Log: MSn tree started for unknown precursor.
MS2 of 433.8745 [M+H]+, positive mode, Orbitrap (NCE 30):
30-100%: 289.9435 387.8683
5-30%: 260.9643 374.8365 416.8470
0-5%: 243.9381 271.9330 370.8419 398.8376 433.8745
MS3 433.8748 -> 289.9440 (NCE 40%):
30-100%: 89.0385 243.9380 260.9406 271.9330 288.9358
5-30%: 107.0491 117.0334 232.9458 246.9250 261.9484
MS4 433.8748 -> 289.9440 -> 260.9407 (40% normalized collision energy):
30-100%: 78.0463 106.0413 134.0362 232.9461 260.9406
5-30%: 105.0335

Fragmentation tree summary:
C9H10I2NO3+ -(H3IN)-> C9H7IO3+ -(CHO)-> C8H6IO2+
{"formula": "C9H9I2NO3", "class": "Carboxylic acids and derivatives", "np_class": "Amino acids and Peptides > Small peptides", "smiles": "NC(Cc1cc(I)c(O)c(I)c1)C(=O)O", "name": "3,5-Diiodo-L-tyrosine", "main_family": "Hominidae"}
